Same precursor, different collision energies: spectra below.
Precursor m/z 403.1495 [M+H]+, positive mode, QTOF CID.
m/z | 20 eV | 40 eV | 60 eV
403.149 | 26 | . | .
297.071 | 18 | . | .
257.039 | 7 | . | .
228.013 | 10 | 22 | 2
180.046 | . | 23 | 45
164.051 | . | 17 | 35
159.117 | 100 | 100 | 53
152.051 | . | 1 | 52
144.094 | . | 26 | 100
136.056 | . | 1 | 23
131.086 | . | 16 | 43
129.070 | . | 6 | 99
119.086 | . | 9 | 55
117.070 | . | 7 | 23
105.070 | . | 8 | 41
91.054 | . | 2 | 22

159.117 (C12H15+) dominates at low energy and 144.094 (C11H12+) at high energy.
Which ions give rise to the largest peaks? 228.013 C9H7FNO3S+, 164.051 C9H7FNO+, 159.117 C12H15+, 152.051 C8H7FNO+, 144.094 C11H12+, 136.056 C8H7FN+, 131.086 C10H11+, 129.070 C10H9+
What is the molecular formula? C21H23FN2O3S
Report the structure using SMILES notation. Cc1cccc(C2CCCN2S(=O)(=O)c2cc3c(cc2F)NC(=O)CC3)c1C
